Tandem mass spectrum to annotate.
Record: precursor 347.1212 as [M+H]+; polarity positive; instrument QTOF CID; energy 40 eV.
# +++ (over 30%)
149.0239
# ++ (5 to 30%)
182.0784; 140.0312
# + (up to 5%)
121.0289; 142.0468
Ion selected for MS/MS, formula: C18H17F2N2O3+. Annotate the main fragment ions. 182.0784 C10H10F2N+, 149.0239 C8H5O3+, 140.0312 C7H4F2N+. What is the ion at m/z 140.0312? C7H4F2N+. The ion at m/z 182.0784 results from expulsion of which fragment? C8H7NO3. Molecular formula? C18H16F2N2O3. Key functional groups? amide; aniline nitrogen; benzene ring; pyrrolidine; aryl fluoride. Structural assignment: O=C(NC1CCN(c2c(F)cccc2F)C1)c1cccc2c1OCO2.
